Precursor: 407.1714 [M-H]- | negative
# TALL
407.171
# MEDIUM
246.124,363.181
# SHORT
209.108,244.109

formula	C22H24N4O4
class	Organoheterocyclic compounds > Pyridopyrimidines
groups	carboxylic acid; aniline nitrogen; benzene ring; pyridine; morpholine; pyrimidine
smiles	C1COCCN1c1cc(=O)n2cc(C)cc(C(C)Nc3ccccc3C(=O)O)c2n1
instrument	Orbitrap ID-X
collision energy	NCE 20%
